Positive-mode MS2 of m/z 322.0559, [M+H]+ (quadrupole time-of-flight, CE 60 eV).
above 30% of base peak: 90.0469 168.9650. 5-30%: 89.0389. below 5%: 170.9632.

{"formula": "C14H16BrN3O", "name": "N-[(3-bromophenyl)methyl]-N-[(5-methyl-1,3,4-oxadiazol-2-yl)methyl]cyclopropanamine", "smiles": "Cc1nnc(CN(Cc2cccc(Br)c2)C2CC2)o1"}
